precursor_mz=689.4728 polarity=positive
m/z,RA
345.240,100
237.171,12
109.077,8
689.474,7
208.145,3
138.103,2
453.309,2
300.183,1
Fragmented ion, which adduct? [2M+H]+
Elemental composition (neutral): C18H28N6O
Major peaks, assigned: 345.240 C18H29N6O+, 237.171 C12H21N4O+, 109.077 C6H9N2+
functional_groups: lactam; secondary amine; pyrazole
Connectivity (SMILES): N(Cc1c(C)n[nH]c1C)CC1CCC(=O)N(CC)C1c1cnn(C)c1
Which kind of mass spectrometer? Bruker timsTOF Pro 2
Which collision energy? 20 eV
CCS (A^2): 267.2
